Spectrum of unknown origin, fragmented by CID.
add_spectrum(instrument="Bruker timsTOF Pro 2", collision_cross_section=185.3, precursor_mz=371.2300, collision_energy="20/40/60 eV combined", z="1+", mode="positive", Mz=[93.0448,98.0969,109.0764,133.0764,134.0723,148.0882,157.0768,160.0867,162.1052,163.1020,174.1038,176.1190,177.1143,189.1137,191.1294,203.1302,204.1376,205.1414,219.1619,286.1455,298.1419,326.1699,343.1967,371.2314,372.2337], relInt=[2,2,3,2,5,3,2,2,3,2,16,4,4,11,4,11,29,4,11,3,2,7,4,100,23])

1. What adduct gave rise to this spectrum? [M+H]+
2. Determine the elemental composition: C18H26N8O
3. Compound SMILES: c12nncn1CCN(C(=O)c1nc(C)c(C)c(N3CCC(N(C)C)C3)n1)C2
